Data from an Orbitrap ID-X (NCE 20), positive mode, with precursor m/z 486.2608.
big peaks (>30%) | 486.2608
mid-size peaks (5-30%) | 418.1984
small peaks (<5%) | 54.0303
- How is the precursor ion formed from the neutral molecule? [M+H]+
- Exact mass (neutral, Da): 485.2539
- Which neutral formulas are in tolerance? C19H35N9O4S (+0.5 ppm), C27H31N7O2 (-0.8 ppm), C29H40ClNOS (+3.3 ppm); 72 CHNOPSFCl formulas within 5 ppm
- Determine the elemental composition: C27H31N7O2
- Annotated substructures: ketone, tertiary amine, pyridine, piperazine, pyrimidine, alkyne
- SMILES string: C#CCN1CCN(c2ccc(Nc3ncc4c(C)c(C(C)=O)c(=O)n(C5CCCC5)c4n3)nc2)CC1
- Name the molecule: Palbociclib-propargyl
